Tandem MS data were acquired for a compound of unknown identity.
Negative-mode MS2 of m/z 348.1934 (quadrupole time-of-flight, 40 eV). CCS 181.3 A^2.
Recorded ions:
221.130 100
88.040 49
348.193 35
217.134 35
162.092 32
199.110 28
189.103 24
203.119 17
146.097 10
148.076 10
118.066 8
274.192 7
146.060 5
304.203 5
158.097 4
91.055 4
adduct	[M-H]-
formula	C18H27N3O4
smiles	Cc1cccc(CNC(=O)CN2CCOC(CN(C)CC(=O)O)C2)c1
